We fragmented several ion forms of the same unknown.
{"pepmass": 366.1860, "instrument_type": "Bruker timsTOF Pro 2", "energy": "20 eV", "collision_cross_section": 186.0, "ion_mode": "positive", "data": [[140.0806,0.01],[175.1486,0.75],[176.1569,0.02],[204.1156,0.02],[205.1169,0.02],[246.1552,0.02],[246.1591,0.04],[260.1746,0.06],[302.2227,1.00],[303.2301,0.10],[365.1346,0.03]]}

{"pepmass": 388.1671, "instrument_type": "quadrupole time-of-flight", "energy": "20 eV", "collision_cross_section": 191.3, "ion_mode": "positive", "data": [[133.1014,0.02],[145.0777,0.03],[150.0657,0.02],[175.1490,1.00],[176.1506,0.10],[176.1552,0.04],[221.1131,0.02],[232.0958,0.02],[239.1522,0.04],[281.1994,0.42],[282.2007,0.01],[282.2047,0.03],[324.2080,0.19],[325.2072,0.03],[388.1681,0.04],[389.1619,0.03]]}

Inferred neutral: 365.1787 from 366.1860 as [M+H]+; 365.1779 from 388.1671 as [M+Na]+
{"formula": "C18H27N3O3S", "fragments": "from the [M+Na]+ precursor, 175.1490 C13H19+", "name": "5-[(4-tert-butyl-2,6-dimethylphenyl)methanesulfonyl]-4-propyl-4H-1,2,4-triazol-3-ol", "smiles": "CCCn1c(O)nnc1S(=O)(=O)Cc1c(C)cc(C(C)(C)C)cc1C"}
